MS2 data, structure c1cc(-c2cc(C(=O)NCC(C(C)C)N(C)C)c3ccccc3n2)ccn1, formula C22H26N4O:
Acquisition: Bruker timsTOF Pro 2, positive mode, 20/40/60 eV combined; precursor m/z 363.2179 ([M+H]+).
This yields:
151.055(4) 178.066(5) 205.077(100) [C14H9N2+] 207.092(13) [C14H11N2+] 233.072(70) [C15H9N2O+] 250.099(24) [C15H12N3O+] 262.098(6) [C16H12N3O+] 318.161(68) [C20H20N3O+] 363.219(75) [C22H27N4O+]
Collision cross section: 199.8
